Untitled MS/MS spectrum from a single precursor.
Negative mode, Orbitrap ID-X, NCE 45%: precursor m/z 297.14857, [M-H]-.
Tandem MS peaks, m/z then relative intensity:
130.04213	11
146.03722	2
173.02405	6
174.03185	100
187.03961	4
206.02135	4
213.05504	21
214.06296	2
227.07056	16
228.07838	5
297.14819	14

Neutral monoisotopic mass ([M-H]-): 297.14857 + 1.0073 = 298.1558 Da
Candidates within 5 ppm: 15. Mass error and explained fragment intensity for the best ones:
C14H23ClN4O -0.6 ppm, 32%
C9H20F2N6O3 -2.2 ppm, 35%
C17H24F2S -2.8 ppm, 90%
C19H22O3 -3.5 ppm, 97%
Peak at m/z 130.04213: consistent with C9H6O- from C19H22O3, impossible for C17H24F2S.
The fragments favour C19H22O3 (-3.5 ppm; RDBE 9).
Main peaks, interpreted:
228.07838 C14H12O3-, loss of C5H9
227.07056 C14H11O3-, loss of C5H10
213.05504 C13H9O3-, loss of C6H12
174.03185 C10H6O3-, loss of C9H15
173.02405 C10H5O3-, loss of C9H16
130.04213 C9H6O-, loss of C10H15O2
Substructures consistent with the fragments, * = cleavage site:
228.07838 *CC(C)=CCc1cc2ccc(=O)oc2cc1O
227.07056 *CC(C)=CCc1cc2ccc(=O)oc2cc1O
213.05504 *C(C)=CCc1cc2ccc(=O)oc2cc1O
174.03185 *Cc1cc2ccc(=O)oc2cc1O
Output: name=Ostruthin; formula=C19H22O3; smiles=CC(C)=CCCC(C)=CCc1cc2ccc(=O)oc2cc1O
